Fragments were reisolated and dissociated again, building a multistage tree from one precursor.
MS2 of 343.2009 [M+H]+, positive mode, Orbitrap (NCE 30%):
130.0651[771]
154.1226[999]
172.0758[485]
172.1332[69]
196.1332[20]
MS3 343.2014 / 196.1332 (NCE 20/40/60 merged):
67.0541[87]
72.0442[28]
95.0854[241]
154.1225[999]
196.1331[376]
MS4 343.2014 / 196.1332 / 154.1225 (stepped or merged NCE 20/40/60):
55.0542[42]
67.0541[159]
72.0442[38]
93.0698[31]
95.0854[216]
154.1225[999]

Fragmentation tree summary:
C20H27N2O3+, minus C9H9NO gives C11H18NO2+, minus C2H2O gives C9H16NO+
formula	C20H26N2O3
class	Amino acids, peptides, and analogues
smiles	C(CC(=O)NCC1(CC(=O)O)CCCCC1)c1c[nH]c2ccccc12
name	[1-({[3-(1H-indol-3-yl)propanoyl]amino}methyl)cyclohexyl]acetic acid
